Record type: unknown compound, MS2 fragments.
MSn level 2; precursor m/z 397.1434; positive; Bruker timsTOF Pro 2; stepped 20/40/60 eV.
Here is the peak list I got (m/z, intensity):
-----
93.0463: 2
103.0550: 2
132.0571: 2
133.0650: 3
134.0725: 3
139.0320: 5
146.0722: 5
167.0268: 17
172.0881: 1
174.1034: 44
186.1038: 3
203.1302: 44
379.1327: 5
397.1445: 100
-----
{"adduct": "[M+H]+", "formula": "C21H21ClN4O2", "smiles": "O=C(Cc1cc(Cl)cc2c1OCC2)N1CCCC(c2nnc3ccccn23)C1"}
